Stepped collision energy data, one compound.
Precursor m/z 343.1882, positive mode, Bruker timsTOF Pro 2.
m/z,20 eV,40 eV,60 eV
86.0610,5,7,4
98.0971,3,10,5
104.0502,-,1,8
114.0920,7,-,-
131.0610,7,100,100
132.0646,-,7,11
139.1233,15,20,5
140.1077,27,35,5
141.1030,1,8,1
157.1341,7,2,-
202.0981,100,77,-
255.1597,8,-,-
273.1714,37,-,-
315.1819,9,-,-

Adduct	[M+H]+
Fragments	140.1077 C8H14NO+; 139.1233 C8H15N2+; 131.0610 C8H7N2+
Formula	C17H22N6O2
Name	1-(4-acetyl-2,2-dimethylpiperazin-1-yl)-2-[4-(1H-1,2,3,4-tetrazol-1-yl)phenyl]ethan-1-one
Smiles	c1cc(CC(=O)N2CCN(C(C)=O)CC2(C)C)ccc1-n1cnnn1
